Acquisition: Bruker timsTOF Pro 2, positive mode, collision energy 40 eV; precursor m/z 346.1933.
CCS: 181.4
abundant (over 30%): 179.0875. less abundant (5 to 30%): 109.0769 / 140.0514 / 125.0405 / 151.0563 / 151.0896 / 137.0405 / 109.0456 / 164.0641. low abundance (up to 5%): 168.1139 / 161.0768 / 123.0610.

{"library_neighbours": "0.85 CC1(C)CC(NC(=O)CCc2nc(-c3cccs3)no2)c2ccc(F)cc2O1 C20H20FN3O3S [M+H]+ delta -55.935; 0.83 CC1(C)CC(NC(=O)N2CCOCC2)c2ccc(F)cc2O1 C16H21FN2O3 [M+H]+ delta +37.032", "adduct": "[M+H]+", "neutral_mass": "345.1853", "candidate_formulas": "C19H24FN3O2 (+2.2 ppm), C22H23N3O (+5.5 ppm), C9H28ClN9OS (+9.9 ppm); 40 CHNOPSFCl formulas within 10 ppm", "formula": "C19H24FN3O2", "precursor_ion": "C19H25FN3O2+", "groups": "amide, benzene ring, pyrazole, aryl fluoride", "smiles": "O1c2cc(F)ccc2C(NC(=O)CCc2cnn(C)c2C)CC1(C)C"}
